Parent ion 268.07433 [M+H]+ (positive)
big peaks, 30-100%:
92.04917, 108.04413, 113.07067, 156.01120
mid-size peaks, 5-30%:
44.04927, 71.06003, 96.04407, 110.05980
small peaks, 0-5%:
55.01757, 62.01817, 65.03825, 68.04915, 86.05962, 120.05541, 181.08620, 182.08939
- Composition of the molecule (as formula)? C11H13N3O3S
- Molecular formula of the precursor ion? C11H14N3O3S+
- Note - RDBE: 7
- To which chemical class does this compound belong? Benzenesulfonamides
- Proposed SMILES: c1(C)c(C)noc1NS(=O)(=O)c1ccc(N)cc1
- Compound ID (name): sulfisoxazole
- Instrument: Orbitrap ID-X
- Collision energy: 30% (normalized)
